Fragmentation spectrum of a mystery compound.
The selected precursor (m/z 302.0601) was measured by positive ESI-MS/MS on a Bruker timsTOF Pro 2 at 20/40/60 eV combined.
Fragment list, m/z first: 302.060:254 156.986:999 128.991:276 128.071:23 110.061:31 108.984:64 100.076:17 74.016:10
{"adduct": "[M+H]+", "neutral_mass": "301.0517", "precursor_ion": "C13H14ClFNO4+", "fragments": "156.986 C7H3ClFO+; 128.991 C6H3ClF+; 110.061 C6H8NO+; 108.984 C6H2Cl+", "formula": "C13H13ClFNO4", "rdbe": "7", "groups": "carboxylic acid, amide, alcohol, benzene ring, piperidine, aryl fluoride, aryl chloride", "name": "1-(4-chloro-2-fluorobenzoyl)-4-hydroxypiperidine-4-carboxylic acid", "smiles": "O=C(c1ccc(Cl)cc1F)N1CCC(O)(C(=O)O)CC1"}
